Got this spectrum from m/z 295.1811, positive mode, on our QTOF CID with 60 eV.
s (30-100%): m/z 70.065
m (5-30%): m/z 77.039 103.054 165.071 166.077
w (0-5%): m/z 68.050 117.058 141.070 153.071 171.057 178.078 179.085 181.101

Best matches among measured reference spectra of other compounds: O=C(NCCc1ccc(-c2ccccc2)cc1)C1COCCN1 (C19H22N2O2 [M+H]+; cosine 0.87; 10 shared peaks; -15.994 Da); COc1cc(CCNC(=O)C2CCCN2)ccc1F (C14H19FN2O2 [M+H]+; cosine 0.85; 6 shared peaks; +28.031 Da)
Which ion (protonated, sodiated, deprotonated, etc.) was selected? [M+H]+
Give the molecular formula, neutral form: C19H22N2O
Characteristic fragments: 77.039 = phenyl, 70.065 = pyrrolinium (proline/pyrrolidine immonium)
Can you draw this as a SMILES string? O=C(NCC(c1ccccc1)c1ccccc1)C1CCCN1
